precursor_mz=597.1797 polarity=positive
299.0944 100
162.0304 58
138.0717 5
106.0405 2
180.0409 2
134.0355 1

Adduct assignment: [2M+H]+
Molecule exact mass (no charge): 298.0866
Which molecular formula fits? C15H11FN4O2
Q: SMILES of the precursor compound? O=C(c1ccnc2[nH]c(O)nc12)N1CCc2cccc(F)c21
Compound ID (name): 7-(7-fluoro-2,3-dihydro-1H-indole-1-carbonyl)-3H-imidazo[4,5-b]pyridin-2-ol
MS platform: Bruker timsTOF Pro 2
Collision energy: stepped 20/40/60 eV
CCS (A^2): 238.6
